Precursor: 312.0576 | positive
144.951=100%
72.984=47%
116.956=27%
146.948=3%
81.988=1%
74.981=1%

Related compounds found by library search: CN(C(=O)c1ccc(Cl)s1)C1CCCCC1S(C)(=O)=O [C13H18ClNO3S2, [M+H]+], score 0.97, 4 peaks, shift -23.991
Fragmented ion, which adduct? [M+H]+
MolecularFormula: C13H14ClN3O2S
What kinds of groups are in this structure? amide, piperidine, thiophene, aryl chloride
Connectivity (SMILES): Cc1noc(C2CCN(C(=O)c3ccc(Cl)s3)CC2)n1
MS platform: Bruker timsTOF Pro 2
Energy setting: 60 eV
CCS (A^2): 170.4
